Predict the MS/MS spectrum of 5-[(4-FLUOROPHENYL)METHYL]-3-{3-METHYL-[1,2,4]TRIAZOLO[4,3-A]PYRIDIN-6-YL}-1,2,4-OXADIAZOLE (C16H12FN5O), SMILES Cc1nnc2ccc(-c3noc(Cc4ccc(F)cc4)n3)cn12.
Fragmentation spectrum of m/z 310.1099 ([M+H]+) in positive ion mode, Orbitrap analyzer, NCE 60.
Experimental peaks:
peakList <- data.frame(mz = c(79.0289, 106.0397, 109.0446, 117.0318, 118.0398, 133.0506, 134.0346, 136.0504, 159.0663, 174.0774, 175.0613, 269.0833, 310.1095),
  I = c(4, 10, 100, 5, 19, 18, 24, 3, 89, 9, 57, 4, 6))
